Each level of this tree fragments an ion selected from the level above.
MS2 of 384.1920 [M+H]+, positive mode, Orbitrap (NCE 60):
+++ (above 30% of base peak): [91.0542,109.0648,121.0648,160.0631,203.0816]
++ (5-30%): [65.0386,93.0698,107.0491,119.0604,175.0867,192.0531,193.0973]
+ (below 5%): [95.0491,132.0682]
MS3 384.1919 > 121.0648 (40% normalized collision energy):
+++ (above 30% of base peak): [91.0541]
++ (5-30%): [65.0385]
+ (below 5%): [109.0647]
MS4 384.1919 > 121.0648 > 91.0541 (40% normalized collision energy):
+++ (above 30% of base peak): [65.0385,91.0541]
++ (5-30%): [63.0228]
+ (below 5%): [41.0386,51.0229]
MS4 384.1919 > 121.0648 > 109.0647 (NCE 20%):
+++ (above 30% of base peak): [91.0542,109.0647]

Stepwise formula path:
C21H26N3O4+ -(C13H17N3O3)-> C8H9O+ -(CH2O)-> C7H7+
C21H26N3O4+ -(C13H17N3O3)-> C8H9O+ -(C)-> C7H9O+
Give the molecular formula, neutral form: C21H25N3O4. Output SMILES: COc1ccccc1CN(CCO)C(=O)c1ccc2c(c1)NC(=O)C(C)N2C.
